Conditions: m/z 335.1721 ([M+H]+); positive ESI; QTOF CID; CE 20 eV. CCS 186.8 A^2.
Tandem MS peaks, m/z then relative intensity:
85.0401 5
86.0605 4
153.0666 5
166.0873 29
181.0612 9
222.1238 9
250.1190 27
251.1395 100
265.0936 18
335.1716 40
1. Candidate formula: C16H22N4O4
2. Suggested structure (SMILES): CCC(CC)c1cc(C(=O)N2CCOCC2c2nnc(C)o2)on1
